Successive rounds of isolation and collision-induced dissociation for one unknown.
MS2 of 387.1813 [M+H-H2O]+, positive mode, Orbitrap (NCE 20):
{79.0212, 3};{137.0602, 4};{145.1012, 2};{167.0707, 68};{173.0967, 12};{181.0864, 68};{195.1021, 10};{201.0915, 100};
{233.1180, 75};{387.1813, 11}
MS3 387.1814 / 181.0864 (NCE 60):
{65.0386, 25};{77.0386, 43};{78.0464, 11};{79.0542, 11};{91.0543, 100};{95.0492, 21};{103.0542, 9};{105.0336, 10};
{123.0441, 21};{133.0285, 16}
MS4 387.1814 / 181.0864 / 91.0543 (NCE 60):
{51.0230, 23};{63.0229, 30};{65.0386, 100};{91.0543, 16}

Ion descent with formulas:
C22H27O6+, minus C12H14O3 gives C10H13O3+, minus C3H6O3 gives C7H7+
FORMULA	C22H28O7
CLASS	Tetrahydrofuran lignans
NP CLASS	Shikimates and Phenylpropanoids / Lignans / Furanoid lignans
NAME	Fragransin B2
SMILES	COc1cc(C2OC(c3cc(OC)c(O)c(OC)c3)C(C)C2C)cc(OC)c1O
REPORTED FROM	Licaria aurea
